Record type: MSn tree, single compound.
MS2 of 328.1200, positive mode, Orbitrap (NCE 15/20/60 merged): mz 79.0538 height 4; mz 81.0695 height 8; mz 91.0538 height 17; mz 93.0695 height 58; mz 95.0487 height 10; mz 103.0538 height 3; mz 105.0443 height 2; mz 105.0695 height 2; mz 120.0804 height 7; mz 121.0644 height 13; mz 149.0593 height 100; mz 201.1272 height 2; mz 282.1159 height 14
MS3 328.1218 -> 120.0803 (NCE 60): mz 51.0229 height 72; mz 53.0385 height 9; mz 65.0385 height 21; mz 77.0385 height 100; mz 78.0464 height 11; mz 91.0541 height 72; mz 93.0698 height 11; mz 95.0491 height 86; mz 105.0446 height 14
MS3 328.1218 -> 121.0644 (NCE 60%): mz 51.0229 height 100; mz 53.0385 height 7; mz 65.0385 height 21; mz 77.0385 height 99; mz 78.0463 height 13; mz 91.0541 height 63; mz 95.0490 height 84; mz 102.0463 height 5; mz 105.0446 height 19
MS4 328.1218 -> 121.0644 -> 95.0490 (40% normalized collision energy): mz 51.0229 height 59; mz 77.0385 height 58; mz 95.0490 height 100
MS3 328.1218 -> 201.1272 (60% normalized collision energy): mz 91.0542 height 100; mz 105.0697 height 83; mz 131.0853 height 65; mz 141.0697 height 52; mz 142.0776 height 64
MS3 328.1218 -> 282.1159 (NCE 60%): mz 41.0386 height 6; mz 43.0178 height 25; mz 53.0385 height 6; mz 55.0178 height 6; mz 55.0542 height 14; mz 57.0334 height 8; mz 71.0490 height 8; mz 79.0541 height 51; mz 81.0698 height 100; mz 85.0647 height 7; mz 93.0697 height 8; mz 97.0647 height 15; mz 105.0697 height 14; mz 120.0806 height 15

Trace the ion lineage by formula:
C15H22NO5S+ -(C7H12O5S)-> C8H10N+
C15H22NO5S+ -(C7H13NO4S)-> C8H9O+ -(C2H2)-> C6H7O+
C15H22NO5S+ -(CH2O2)-> C14H20NO3S+
ADDUCT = [M+H]+
FORMULA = C15H21NO5S
SMILES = Cc1cccc(C(NS(=O)(=O)CC2CCCCO2)C(=O)O)c1
